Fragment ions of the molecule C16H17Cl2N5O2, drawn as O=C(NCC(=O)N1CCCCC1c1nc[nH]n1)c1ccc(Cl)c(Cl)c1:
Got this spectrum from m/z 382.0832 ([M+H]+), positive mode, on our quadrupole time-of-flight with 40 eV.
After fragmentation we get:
strong (>30%): 84.0810 [C5H10N+] 153.1141 [C7H13N4+] 172.9564 [C7H3Cl2O+]
medium (5-30%): 70.0400 [C2H4N3+] 136.0878 [C7H10N3+]
weak (<5%): 144.9609 [C6H3Cl2+] 193.1092 [C9H13N4O+] 201.9827 [C8H6Cl2NO+]
